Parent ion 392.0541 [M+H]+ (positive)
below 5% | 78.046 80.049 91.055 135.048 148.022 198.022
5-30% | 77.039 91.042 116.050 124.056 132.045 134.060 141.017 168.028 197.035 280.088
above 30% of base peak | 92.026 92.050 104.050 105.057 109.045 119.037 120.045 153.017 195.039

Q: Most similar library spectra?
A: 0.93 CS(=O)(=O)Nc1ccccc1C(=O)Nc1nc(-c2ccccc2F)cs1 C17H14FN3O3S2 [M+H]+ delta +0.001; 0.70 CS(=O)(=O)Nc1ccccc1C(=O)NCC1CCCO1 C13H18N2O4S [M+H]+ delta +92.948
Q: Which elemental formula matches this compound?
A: C17H14FN3O3S2
Q: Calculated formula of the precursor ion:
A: C17H15FN3O3S2+
Q: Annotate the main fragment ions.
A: 195.039 C9H8FN2S+; 120.045 C7H6NO+; 119.037 C7H5NO+; 109.045 C7H6F+; 104.050 C7H6N+
Q: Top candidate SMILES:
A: CS(=O)(=O)Nc1ccccc1C(=O)Nc1nc(-c2cccc(F)c2)cs1
Q: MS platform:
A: Bruker timsTOF Pro 2
Q: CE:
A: 60 eV
Q: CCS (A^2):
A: 185.8
